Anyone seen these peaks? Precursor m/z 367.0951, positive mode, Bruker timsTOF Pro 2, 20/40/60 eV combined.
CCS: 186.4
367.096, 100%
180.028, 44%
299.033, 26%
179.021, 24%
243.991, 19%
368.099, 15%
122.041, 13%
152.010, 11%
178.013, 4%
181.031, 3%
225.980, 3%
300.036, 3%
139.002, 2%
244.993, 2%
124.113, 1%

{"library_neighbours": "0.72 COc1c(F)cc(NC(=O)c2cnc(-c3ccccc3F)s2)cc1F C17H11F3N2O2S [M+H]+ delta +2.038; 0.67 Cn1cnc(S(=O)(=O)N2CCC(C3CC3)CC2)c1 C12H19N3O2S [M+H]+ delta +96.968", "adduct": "[M+H]+", "candidate_formulas": "C13H22ClF3O4S (-0.3 ppm), C18H15N4O3P (-1.0 ppm), C17H19FN2O2S2 (+1.7 ppm), C8H18Cl2F2N8O2 (-5.4 ppm), C10H19F4N4O2PS (-6.6 ppm); 147 CHNOPSFCl formulas within 10 ppm", "formula": "C17H19FN2O2S2", "fragments": "299.033 C12H12FN2O2S2+, 243.991 C9H7FNO2S2+, 225.980 C9H5FNOS2+, 180.028 C9H7FNS+, 178.013 C9H5FNS+", "rdbe": "9", "groups": "sulfonamide, benzene ring, thiazole, aryl fluoride", "smiles": "O=S(=O)(c1csc(-c2ccc(F)cc2)n1)N(C1CCCC1)C1CC1", "name": "N-cyclopentyl-N-cyclopropyl-2-(4-fluorophenyl)-1,3-thiazole-4-sulfonamide"}
